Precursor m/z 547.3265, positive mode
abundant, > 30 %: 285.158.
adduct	[2M+Na]+
neutral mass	262.1681
formula	C15H22N2O2
instrument	Bruker timsTOF Pro 2
collision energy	20 eV
ccs	231.5
